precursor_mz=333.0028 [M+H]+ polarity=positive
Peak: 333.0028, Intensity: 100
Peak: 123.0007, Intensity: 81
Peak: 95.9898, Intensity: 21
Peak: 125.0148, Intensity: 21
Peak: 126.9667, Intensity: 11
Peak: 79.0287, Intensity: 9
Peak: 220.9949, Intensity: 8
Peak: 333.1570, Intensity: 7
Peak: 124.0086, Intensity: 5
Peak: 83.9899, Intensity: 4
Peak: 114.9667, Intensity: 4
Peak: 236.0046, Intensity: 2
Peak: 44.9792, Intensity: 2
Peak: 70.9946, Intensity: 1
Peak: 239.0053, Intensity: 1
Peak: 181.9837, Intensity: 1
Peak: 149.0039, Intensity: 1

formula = C14H9ClN4S2
fragments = 220.9949 C8H5N4S2+; 125.0148 C7H6Cl+
diagnostic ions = 125.0148 = chlorobenzyl
smiles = s1c(-c2cccs2)nn2c(Cc3ccc(Cl)cc3)nnc12
instrument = Orbitrap ID-X
collision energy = NCE 20/45/60 merged
